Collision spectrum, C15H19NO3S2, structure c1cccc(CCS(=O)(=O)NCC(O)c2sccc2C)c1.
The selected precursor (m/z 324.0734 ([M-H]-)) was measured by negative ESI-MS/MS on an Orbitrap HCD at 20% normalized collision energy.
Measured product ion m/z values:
strong (above 30% of base peak): [64.9701 [HO2S-], 220.0113 [C7H10NO3S2-], 58.0296 [C2H4NO-], 75.9861 [CH2NOS-], 156.0491 [C7H10NOS-]]
medium (5-30%): [121.9918 [C2H4NO3S-], 324.0746 [C15H18NO3S2-], 72.0090, 226.0549 [C10H12NO3S-], 97.0119 [C5H5S-], 63.9623 [O2S-]]
weak (below 5%): [44.9980, 41.9983, 169.0331 [C8H9O2S-]]
